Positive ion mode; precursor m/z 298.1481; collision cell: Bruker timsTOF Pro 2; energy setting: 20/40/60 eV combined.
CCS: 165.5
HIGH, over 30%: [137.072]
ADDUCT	[M+H]+
NEUTRAL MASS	297.1401
FORMULA	C13H17F2N5O
FRAGMENTS	137.072 C7H9N2O+
GROUPS	amide, imidazole, pyrazole
SMILES	Cc1nn(C)c(C)c1C(=O)N(C)Cc1nccn1C(F)F
NAME	N-{[1-(difluoromethyl)-1H-imidazol-2-yl]methyl}-N,1,3,5-tetramethyl-1H-pyrazole-4-carboxamide
